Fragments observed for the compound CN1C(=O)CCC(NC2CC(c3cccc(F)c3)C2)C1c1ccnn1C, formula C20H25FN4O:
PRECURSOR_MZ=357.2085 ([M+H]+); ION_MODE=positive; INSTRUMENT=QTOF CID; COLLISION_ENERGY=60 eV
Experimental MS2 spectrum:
Masse 83.0299, Int. 0.07
Masse 95.0608, Int. 0.09 <C5H7N2+>
Masse 109.0457, Int. 1.00 <C7H6F+>
Masse 127.0555, Int. 0.07
Masse 128.0626, Int. 0.08
Masse 129.0701, Int. 0.07 <C10H9+>
Masse 133.0454, Int. 0.09 <C9H6F+>
Masse 134.0533, Int. 0.20 <C9H7F+>
Masse 146.0534, Int. 0.05 <C10H7F+>
Masse 147.0608, Int. 0.07 <C10H8F+>
Masse 149.0770, Int. 0.08 <C10H10F+>
Masse 150.1032, Int. 0.05
Collision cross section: 192.3
